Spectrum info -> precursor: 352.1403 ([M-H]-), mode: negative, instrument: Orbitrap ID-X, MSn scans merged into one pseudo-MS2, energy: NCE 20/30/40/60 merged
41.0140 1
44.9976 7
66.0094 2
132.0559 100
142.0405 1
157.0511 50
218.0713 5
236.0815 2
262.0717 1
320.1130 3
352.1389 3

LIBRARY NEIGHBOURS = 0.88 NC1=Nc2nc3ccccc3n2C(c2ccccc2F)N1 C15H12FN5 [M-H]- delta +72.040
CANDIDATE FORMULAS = C13H28ClN5S2 (+0.3 ppm), C16H21F2N5S (-2.8 ppm), C18H19N5O3 (-3.4 ppm), C11H24F4N3O3P (-4.4 ppm); 29 CHNOPSFCl formulas within 5 ppm
FORMULA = C18H19N5O3
SMILES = COc1cc(OC)c(C2N=C(N)Nc3nc4ccccc4n32)cc1OC
NAME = 4-(2,4,5-trimethoxyphenyl)-1,4-dihydro[1,3,5]triazino[1,2-a]benzimidazol-2-amine
